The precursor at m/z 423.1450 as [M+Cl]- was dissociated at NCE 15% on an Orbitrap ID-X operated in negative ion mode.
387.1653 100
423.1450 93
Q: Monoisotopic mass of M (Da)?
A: 388.1747
Q: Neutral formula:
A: C19H24N4O5
Q: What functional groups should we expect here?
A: amide, methoxy, urea, benzene ring, pyridine
Q: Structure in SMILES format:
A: CCNC(=O)Nc1ccc(OCC(=O)NCc2cc(OC)cc(OC)c2)nc1
Q: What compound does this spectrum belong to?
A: N-[(3,5-DIMETHOXYPHENYL)METHYL]-2-({5-[(ETHYLCARBAMOYL)AMINO]PYRIDIN-2-YL}OXY)ACETAMIDE
